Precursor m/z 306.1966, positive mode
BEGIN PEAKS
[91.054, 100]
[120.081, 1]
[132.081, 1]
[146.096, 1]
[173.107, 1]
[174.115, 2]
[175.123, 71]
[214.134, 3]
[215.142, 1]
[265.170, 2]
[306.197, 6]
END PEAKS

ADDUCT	[M+H]+
CANDIDATE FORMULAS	C20H23N3 (+0.4 ppm), C10H21F2N9 (+1.7 ppm), C7H22F3N9O (-2.0 ppm), C12H27N5O2S (+2.5 ppm), C17H24FN3O (-3.3 ppm); 6 CHNOPSFCl formulas within 5 ppm
FORMULA	C20H23N3
FRAGMENTS	175.123 C11H15N2+, 91.054 C7H7+
SMILES	N#CCC1CN(Cc2ccccc2)CCN1Cc1ccccc1
INSTRUMENT	Orbitrap ID-X
COLLISION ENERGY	NCE 30
